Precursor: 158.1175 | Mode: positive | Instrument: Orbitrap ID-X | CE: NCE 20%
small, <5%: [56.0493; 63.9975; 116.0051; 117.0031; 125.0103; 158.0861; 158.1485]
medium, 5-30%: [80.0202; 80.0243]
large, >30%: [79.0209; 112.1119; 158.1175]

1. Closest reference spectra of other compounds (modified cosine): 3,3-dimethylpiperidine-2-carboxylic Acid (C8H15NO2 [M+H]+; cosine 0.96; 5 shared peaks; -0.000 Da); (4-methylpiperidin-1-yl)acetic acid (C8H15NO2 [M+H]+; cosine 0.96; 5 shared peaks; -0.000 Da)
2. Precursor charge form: [M+H]+
3. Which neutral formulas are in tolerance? C8H15NO2 (-0.4 ppm)
4. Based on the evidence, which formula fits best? C8H15NO2
5. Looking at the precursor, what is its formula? C8H16NO2+
6. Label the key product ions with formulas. 112.1119 C7H14N+; 56.0493 C3H6N+
7. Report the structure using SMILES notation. CC1(C)CCNC(C(=O)O)C1
